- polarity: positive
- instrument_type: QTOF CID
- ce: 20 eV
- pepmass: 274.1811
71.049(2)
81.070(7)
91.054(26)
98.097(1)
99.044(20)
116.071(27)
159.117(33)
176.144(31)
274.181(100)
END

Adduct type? [M+H]+
Determine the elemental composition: C17H23NO2
Proposed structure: O=C(NCC1(c2ccccc2)CCCC1)C1CCOC1
